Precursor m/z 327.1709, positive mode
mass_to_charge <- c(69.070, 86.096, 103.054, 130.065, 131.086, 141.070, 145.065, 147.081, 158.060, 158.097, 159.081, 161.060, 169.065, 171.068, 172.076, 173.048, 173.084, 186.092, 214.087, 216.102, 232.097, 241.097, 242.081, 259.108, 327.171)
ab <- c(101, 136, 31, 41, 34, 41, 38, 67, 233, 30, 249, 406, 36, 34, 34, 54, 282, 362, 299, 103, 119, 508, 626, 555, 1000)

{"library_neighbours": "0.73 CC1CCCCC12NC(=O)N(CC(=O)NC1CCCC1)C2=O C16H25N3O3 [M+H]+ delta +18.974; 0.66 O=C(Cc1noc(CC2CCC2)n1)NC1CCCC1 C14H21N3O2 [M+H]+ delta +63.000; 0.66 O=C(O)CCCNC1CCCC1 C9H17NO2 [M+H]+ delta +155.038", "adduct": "[M+H]+", "neutral_mass": "326.1630", "formula": "C19H22N2O3", "precursor_ion": "C19H23N2O3+", "groups": "amide; benzene ring", "smiles": "CC1Cc2cc(-c3cc(CC(=O)NC4CCCC4)no3)ccc2O1", "instrument": "Orbitrap ID-X", "collision_energy": "stepped or merged NCE 20/30/60"}
